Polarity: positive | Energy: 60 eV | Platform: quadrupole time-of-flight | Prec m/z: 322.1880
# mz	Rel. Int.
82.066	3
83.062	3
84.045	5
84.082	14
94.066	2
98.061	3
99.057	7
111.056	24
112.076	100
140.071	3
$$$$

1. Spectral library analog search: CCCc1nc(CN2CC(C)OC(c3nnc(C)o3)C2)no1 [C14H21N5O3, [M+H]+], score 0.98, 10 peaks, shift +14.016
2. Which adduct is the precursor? [M+H]+
3. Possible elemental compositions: C15H23N5O3 (+2.0 ppm), C14H27NO7 (+6.1 ppm), C15H26ClF2N3 (+7.4 ppm), C12H27N5O3S (-8.5 ppm), C13H22F3N5O (+9.6 ppm); 16 CHNOPSFCl formulas within 10 ppm
4. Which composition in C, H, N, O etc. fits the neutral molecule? C15H23N5O3
5. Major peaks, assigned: 112.076 C6H10NO+; 111.056 C5H7N2O+; 84.082 C5H10N+
6. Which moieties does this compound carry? tertiary amine, morpholine
7. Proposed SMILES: Cc1nnc(C2CN(Cc3nc(C(C)(C)C)no3)CC(C)O2)o1
